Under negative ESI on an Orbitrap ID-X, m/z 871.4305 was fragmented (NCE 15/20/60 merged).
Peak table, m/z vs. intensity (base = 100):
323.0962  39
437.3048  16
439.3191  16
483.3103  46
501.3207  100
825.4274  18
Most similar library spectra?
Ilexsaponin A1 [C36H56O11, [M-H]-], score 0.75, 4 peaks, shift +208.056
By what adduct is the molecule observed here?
[M+HCOO]-
State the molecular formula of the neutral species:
C42H66O16
Annotate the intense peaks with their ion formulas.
825.4274 C42H65O16-, 501.3207 C30H45O6-, 483.3103 C30H43O5-, 439.3191 C29H43O3-, 323.0962 C12H19O10-
What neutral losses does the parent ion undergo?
CH2O2 (formic acid from the adduct) to 825.4274
Based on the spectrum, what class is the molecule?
Prenol lipids / Terpene glycosides
Structure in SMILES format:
CC1(C(=O)O)C(O)CCC2(C)C1CCC1(C)C2CC=C2C3C(C(=O)OC4OC(COC5OC(CO)C(O)C(O)C5O)C(O)C(O)C4O)(CCC(C)C3(C)O)CCC21C
